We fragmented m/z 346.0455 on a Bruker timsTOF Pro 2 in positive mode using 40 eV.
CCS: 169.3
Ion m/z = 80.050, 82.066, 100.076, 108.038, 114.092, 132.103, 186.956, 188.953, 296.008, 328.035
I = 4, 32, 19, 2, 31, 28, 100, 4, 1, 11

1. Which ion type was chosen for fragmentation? [M+H]+
2. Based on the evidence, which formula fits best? C14H17BrFNO3
3. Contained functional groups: amide; alcohol; methoxy; benzene ring; pyrrolidine; aryl fluoride; aryl bromide
4. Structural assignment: COC1CC(CO)N(C(=O)Cc2ccc(Br)c(F)c2)C1
5. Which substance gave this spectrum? 2-(4-bromo-3-fluorophenyl)-1-[(2S,4S)-2-(hydroxymethyl)-4-methoxypyrrolidin-1-yl]ethan-1-one
